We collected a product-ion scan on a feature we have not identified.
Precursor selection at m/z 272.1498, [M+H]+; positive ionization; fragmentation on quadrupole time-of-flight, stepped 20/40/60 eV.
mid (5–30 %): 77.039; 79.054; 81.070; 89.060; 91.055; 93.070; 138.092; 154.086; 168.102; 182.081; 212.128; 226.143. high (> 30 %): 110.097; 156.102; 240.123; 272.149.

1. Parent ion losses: CH4O (methanol) to 240.123, CH2O2 (formic acid (or H2O + CO)) to 226.143
2. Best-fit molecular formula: C13H21NO5
3. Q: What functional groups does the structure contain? carboxylic acid; amide; methoxy; pyrrolidine
4. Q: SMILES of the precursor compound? COCC(OC)C(=O)N1CC2CCCC2(C(=O)O)C1
